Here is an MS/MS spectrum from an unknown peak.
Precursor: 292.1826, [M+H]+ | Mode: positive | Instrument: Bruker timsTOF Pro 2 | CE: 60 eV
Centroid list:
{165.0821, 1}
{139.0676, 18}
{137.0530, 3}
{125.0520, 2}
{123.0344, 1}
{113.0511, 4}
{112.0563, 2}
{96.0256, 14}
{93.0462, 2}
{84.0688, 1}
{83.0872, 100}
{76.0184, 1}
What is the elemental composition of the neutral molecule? C16H22FN3O
Annotated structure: n1c(F)cccc1N1CCN(C(=O)C2(C)CCCC2)CC1
